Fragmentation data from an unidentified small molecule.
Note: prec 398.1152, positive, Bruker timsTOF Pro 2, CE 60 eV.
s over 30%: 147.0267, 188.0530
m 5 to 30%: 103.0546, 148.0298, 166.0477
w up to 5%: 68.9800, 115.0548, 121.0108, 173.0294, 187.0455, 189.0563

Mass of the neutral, [M+H]+ basis: 398.1152 - 1.0073 = 397.1079 Da
Formula: C18H18F3N3O2S, +1.9 ppm, RDBE 10 (one of 168 candidates at 10 ppm).
MS2 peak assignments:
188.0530 C11H10NS+, loss of C7H9F3N2O2
173.0294 C10H7NS+, loss of C8H12F3N2O2
166.0477 C6H7F3NO+, loss of C12H12N2OS
Annotated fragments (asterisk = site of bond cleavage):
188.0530 *Cc1cccc(-c2csc(C)n2)c1
173.0294 *c1cccc(-c2csc(C)n2)c1
166.0477 *C1CCCN1C(=O)C(F)(F)F
The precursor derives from N-{[3-(2-methyl-1,3-thiazol-4-yl)phenyl]methyl}-1-(2,2,2-trifluoroacetyl)pyrrolidine-2-carboxamide (C18H18F3N3O2S), SMILES Cc1nc(-c2cccc(CNC(=O)C3CCCN3C(=O)C(F)(F)F)c2)cs1.
